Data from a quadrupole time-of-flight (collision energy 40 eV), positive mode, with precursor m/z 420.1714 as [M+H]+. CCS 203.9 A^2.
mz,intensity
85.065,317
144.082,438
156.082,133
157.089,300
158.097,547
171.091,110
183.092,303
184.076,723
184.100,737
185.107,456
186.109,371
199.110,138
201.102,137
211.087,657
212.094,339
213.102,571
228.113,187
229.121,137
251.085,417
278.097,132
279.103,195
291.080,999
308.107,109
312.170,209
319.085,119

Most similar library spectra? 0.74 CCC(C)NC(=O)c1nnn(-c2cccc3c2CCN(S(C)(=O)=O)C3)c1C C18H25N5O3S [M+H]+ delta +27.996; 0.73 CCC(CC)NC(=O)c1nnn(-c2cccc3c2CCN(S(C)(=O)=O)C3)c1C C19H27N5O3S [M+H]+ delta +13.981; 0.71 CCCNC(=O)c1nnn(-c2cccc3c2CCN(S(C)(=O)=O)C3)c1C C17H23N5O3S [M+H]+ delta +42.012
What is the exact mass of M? 419.1627
Which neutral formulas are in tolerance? C14H29NO13 (+0.6 ppm), C20H26F4NO2P (+0.9 ppm), C19H25N5O4S (+3.3 ppm), C15H29F3N3O3PS (+5.2 ppm), C19H28ClF2N3OS (+7.5 ppm); 143 CHNOPSFCl formulas within 10 ppm
Neutral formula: C19H25N5O4S
Structure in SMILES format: n1nc(C(=O)NCC2CCCO2)c(C)n1-c1cccc2c1CCN(S(C)(=O)=O)C2
